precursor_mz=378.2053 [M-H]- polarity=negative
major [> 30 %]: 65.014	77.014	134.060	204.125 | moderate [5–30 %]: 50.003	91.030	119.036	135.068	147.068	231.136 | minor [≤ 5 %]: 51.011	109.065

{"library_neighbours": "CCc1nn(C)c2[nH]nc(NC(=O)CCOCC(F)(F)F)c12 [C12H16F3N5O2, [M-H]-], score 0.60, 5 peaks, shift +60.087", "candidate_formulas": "C22H28F3NO (+0.7 ppm), C20H25N7O (+1.4 ppm), C12H29N9O3S (+3.1 ppm), C25H27F2N (+3.7 ppm), C16H33N3O5S (-4.0 ppm); 23 CHNOPSFCl formulas within 5 ppm", "formula": "C20H25N7O", "precursor_ion": "C20H24N7O-", "fragments": "231.136 C11H15N6-; 204.125 C10H14N5-; 135.068 C6H7N4-; 134.060 C6H6N4-; 119.036 C5H3N4-; 91.030 C5H3N2-; 65.014 C3HN2-; 50.003 C3N-", "smiles": "CCc1ccc(NC(=O)N2CCN(c3cnn4c(CC)nnc4c3)CC2)cc1", "name": "4-{3-ETHYL-[1,2,4]TRIAZOLO[4,3-B]PYRIDAZIN-7-YL}-N-(4-ETHYLPHENYL)PIPERAZINE-1-CARBOXAMIDE", "instrument": "Orbitrap ID-X, MSn scans merged into one pseudo-MS2", "collision_energy": "stepped or merged NCE 20/30/40/60"}
